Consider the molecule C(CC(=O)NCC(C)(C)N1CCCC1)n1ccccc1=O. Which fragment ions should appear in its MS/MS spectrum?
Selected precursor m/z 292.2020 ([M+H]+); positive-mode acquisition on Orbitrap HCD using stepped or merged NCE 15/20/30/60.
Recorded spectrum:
292.202 913
242.049 21
197.165 629
126.091 243
96.044 127
72.080 999
55.054 49
55.018 168
